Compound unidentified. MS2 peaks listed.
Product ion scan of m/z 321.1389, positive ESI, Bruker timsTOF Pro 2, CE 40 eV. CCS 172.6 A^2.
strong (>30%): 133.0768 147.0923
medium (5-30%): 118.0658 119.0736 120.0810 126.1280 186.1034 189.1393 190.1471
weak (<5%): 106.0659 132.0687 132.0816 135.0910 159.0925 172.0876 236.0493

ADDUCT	[M+H]+
FORMULA	C15H20N4O2S
SMILES	CC(C)CN1Cc2cccc(NS(=O)(=O)c3c[nH]cn3)c2C1
NAME	N-[2-(2-methylpropyl)-2,3-dihydro-1H-isoindol-4-yl]-1H-imidazole-4-sulfonamide
